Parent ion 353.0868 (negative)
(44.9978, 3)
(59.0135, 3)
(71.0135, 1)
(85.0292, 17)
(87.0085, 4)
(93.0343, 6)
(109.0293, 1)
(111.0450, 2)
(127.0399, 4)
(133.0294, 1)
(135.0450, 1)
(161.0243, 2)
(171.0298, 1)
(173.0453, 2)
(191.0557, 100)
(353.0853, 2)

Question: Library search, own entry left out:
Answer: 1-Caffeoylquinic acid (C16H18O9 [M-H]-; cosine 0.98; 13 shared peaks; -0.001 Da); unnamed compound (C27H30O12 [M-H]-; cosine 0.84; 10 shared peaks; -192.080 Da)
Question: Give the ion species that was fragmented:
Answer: [M-H]-
Question: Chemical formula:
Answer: C16H18O9
Question: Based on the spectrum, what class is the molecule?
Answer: Alcohols and polyols
Question: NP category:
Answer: Shikimates and Phenylpropanoids > Phenylpropanoids (C6-C3) > Cinnamic acids and derivatives
Question: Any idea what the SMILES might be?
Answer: O=C(C=Cc1ccc(O)c(O)c1)OC1CC(O)(C(=O)O)CC(O)C1O
Question: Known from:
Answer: Malus pumila, Malus domestica, Hypericum perforatum and 419 more
Question: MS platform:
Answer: Orbitrap ID-X
Question: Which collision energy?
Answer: stepped or merged NCE 20/30/60
